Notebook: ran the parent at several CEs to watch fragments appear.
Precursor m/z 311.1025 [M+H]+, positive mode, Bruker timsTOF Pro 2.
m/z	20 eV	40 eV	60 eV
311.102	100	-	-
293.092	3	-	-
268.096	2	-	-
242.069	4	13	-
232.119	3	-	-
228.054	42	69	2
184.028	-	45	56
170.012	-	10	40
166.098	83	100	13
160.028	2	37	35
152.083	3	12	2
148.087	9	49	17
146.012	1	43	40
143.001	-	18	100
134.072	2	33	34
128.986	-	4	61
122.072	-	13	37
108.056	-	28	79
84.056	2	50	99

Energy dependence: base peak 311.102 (C12H16ClN6O2+) at low CE -> 143.001 (C5H4ClN2O+) at high CE.
FRAGMENTS	242.069 C10H13ClN3O2+; 228.054 C9H11ClN3O2+; 184.028 C7H7ClN3O+; 170.012 C6H5ClN3O+; 166.098 C8H12N3O+; 160.028 C5H7ClN3O+; 152.083 C7H10N3O+; 148.087 C8H10N3+
FORMULA	C12H15ClN6O2
SMILES	COc1ncc(Cl)c(NCC2CCC(c3ncn[nH]3)O2)n1
